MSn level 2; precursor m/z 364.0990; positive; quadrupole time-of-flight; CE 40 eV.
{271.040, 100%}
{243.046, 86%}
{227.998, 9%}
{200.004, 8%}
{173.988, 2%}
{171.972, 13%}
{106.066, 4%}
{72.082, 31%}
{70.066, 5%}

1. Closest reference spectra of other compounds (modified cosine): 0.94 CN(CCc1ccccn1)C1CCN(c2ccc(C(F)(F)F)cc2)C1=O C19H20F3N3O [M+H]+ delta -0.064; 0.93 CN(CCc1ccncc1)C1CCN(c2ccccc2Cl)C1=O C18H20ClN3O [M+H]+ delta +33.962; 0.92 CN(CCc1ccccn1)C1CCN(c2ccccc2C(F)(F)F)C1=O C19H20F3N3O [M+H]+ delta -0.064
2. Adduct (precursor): [M+H]+
3. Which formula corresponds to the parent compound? C18H19Cl2N3O
4. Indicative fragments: 70.066 = pyrrolinium (proline/pyrrolidine immonium)
5. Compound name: 1-(2,4-dichlorophenyl)-3-{methyl[2-(pyridin-2-yl)ethyl]amino}pyrrolidin-2-one
6. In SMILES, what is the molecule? O=C1C(N(C)CCc2ccccn2)CCN1c1ccc(Cl)cc1Cl
